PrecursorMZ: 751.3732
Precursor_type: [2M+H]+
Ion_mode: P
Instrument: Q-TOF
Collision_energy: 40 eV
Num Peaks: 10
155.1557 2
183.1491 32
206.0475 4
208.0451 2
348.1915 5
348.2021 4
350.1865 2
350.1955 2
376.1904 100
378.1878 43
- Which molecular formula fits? C19H26ClN5O
- Formula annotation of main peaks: 376.1904 C19H27ClN5O+; 206.0475 C10H9ClN3+; 183.1491 C10H19N2O+
- In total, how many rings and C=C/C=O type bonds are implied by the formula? 9
- Propose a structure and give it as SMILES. CC(C)CN1CCN(Cc2nnc(-c3ccc(Cl)cc3)n2C)C(C)C1=O
- What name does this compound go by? 4-{[5-(4-chlorophenyl)-4-methyl-4H-1,2,4-triazol-3-yl]methyl}-3-methyl-1-(2-methylpropyl)piperazin-2-one
